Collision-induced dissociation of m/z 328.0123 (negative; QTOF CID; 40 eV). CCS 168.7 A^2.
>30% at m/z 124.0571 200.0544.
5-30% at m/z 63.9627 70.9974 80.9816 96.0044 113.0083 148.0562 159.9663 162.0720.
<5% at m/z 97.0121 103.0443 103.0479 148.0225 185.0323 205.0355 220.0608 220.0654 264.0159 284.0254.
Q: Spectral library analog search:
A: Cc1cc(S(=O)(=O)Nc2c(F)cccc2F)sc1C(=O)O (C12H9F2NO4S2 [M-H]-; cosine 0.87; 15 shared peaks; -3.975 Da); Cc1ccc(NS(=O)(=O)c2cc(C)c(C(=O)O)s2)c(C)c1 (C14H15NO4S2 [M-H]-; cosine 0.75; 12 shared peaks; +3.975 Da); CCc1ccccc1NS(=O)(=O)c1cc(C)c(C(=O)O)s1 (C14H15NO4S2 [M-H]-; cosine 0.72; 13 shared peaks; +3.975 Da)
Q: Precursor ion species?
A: [M-H]-
Q: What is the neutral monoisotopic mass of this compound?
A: 329.0192
Q: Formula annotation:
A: C13H12FNO4S2
Q: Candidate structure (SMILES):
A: Cc1ccc(NS(=O)(=O)c2cc(C)c(C(=O)O)s2)c(F)c1
Q: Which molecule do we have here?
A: 5-[(2-fluoro-4-methylphenyl)sulfamoyl]-3-methylthiophene-2-carboxylic acid
